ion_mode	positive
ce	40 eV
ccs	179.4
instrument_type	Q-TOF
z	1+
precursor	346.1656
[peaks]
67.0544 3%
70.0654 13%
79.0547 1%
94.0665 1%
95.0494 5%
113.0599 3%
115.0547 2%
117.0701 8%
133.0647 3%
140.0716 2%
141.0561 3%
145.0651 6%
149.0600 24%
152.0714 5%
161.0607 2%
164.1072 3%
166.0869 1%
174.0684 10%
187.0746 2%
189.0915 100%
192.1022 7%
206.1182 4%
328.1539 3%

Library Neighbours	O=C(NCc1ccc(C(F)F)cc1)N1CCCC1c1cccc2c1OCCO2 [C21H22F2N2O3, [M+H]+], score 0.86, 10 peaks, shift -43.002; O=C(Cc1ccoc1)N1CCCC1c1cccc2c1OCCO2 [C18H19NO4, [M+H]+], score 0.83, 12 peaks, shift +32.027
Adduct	[M+H]+
Formula	C19H23NO5
Groups	carboxylic acid; amide; benzene ring; pyrrolidine
Smiles	O=C(O)C1CCC(C(=O)N2CCCC2c2cccc3c2OCCO3)C1
